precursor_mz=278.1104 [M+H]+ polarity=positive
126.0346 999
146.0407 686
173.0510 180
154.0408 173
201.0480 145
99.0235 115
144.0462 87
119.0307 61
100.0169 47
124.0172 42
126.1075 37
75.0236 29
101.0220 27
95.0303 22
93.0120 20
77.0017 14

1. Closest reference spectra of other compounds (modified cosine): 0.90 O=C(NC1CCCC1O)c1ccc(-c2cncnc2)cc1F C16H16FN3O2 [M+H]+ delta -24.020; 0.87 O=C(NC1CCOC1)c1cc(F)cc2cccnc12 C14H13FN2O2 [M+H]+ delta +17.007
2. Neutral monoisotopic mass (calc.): 277.1027
3. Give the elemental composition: C14H13F2N3O
4. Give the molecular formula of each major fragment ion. 173.0510 C10H6FN2+
5. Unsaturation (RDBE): 9
6. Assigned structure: CC(F)CNC(=O)c1ccc(-c2cncnc2)cc1F
7. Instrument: Bruker timsTOF Pro 2
8. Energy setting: 60 eV
9. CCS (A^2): 162.6
